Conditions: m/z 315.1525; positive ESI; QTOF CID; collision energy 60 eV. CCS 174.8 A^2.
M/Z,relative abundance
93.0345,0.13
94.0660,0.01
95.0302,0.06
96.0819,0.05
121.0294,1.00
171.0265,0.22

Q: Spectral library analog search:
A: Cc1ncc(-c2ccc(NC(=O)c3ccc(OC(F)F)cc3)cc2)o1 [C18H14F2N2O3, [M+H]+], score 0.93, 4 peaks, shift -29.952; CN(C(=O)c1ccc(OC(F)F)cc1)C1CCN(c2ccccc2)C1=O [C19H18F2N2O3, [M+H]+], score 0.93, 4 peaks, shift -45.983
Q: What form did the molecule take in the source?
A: [M+H]+
Q: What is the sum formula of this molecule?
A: C15H20F2N2O3
Q: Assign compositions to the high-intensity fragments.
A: 171.0265 C8H5F2O2+, 96.0819 C6H10N+
Q: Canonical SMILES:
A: COCCN1CCC(NC(=O)c2ccc(OC(F)F)cc2)C1
